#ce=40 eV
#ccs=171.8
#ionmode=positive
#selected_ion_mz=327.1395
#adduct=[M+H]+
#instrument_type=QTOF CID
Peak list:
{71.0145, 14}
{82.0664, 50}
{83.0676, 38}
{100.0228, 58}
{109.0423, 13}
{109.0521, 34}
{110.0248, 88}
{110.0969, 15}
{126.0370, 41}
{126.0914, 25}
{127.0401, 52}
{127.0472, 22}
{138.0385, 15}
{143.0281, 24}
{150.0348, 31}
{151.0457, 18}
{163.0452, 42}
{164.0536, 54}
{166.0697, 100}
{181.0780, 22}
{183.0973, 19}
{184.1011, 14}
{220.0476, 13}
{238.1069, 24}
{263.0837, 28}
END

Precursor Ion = C16H19N6S+
Fragments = 166.0697 C9H12NS+, 164.0536 C9H10NS+, 151.0457 C8H9NS+, 138.0385 C7H8NS+, 109.0521 C4H5N4+
Formula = C16H18N6S
Groups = aniline nitrogen, thioether, benzene ring, pyrazole, pyrimidine
Smiles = CCSc1cccc(CNc2ncnc(-n3cccn3)c2N)c1
